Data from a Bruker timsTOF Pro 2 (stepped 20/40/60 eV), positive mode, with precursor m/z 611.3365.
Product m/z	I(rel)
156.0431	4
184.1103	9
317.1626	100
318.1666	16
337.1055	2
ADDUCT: [2M+Na]+
NEUTRAL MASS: 294.1732
FORMULA: C19H22N2O
FRAGMENTS: 317.1626 C19H22N2NaO+; 184.1103 C11H15NNa+; 156.0431 C8H7NNaO+
GROUPS: amide, benzene ring
SMILES: Cc1ccccc1CN(C(=O)c1[nH]ccc1C1CC1)C1CC1
NAME: N,3-dicyclopropyl-N-[(2-methylphenyl)methyl]-1H-pyrrole-2-carboxamide
